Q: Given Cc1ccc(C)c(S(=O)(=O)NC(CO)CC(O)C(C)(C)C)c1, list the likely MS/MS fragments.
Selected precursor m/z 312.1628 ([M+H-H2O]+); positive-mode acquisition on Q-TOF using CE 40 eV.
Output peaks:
67.054   6
77.039   4
79.054   8
81.070   4
83.086   5
103.055   5
105.070   100
107.086   2
109.102   18
169.033   4
